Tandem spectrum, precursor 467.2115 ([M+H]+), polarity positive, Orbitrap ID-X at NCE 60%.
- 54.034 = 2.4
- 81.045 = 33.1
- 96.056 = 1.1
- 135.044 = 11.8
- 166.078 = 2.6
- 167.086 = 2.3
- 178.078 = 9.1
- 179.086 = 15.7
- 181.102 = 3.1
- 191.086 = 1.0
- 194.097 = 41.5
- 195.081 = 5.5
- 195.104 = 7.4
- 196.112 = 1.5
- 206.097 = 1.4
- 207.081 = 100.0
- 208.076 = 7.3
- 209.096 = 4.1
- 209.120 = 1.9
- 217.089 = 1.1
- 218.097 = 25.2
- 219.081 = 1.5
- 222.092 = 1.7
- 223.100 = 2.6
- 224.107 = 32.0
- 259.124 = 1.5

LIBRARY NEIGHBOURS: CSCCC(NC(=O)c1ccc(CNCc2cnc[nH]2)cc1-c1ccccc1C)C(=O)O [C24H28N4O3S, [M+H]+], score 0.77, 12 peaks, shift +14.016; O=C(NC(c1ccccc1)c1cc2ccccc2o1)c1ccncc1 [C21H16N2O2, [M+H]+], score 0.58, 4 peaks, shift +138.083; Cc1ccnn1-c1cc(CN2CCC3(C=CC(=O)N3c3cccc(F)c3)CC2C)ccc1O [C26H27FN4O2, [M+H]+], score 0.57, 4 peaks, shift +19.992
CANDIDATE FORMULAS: C25H30N4O3S (+0.8 ppm), C25H28ClFN6 (-1.2 ppm), C15H31N8O7P (-2.4 ppm), C22H28F6N2O2 (-2.7 ppm), C24H32ClF5O (-4.2 ppm); 116 CHNOPSFCl formulas within 5 ppm
FORMULA: C25H30N4O3S
FRAGMENTS: 207.081 C15H11O+; 194.097 C14H12N+; 81.045 C4H5N2+
SMILES: COC(=O)C(CCSC)NC(=O)c1ccc(CNCc2cnc[nH]2)cc1-c1ccccc1C
